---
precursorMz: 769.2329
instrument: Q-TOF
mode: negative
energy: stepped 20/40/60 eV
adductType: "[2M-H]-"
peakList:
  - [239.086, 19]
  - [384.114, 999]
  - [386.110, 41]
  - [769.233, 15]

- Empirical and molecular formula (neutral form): C18H19N5O3S
